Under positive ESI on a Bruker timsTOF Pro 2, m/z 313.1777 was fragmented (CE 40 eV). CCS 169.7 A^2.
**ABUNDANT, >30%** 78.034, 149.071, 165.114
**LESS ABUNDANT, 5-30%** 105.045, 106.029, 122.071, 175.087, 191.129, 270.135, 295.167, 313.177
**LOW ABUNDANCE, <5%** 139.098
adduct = [M+H]+
neutral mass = 312.1699
precursor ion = C16H21N6O+
fragments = 295.167 C16H19N6+, 191.129 C10H15N4+, 175.087 C10H11N2O+, 165.114 C8H13N4+, 149.071 C8H9N2O+, 106.029 C6H4NO+, 105.045 C6H5N2+, 78.034 C5H4N+
neutral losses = H2O (water) to 295.167
formula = C16H20N6O
rdbe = 10
groups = amide, aniline nitrogen, pyridine, piperazine, pyrimidine
smiles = CN(C)c1nccc(N2CCN(C(=O)c3ccccn3)CC2)n1
name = N,N-dimethyl-4-[4-(pyridine-2-carbonyl)piperazin-1-yl]pyrimidin-2-amine
